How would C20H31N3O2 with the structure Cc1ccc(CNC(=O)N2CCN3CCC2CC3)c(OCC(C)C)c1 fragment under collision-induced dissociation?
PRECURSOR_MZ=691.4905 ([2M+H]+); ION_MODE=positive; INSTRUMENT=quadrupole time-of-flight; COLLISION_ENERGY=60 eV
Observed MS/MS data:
strong (>30%): 346.249 [C20H32N3O2+] 177.128 [C12H17O+] 127.123 [C7H15N2+]
medium (5-30%): 153.103 [C8H13N2O+] 121.066 [C8H9O+] 84.081 [C5H10N+] 82.065 [C5H8N+] 72.081 [C4H10N+]
weak (<5%): 135.081 [C9H11O+] 98.097 [C6H12N+]
